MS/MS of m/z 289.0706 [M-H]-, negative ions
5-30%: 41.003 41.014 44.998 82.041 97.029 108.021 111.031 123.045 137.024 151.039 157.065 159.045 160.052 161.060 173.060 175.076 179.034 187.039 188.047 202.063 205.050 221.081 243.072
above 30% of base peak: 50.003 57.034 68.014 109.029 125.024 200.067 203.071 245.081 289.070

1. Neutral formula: C15H14O6
2. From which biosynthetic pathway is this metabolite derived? Shikimates and Phenylpropanoids; Flavonoids
3. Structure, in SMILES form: Oc1cc(O)c2c(c1)OC(c1ccc(O)c(O)c1)C(O)C2
4. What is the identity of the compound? (+)-catechin
5. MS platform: Orbitrap ID-X, MSn scans merged into one pseudo-MS2
6. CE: NCE 20/30/40/60 merged
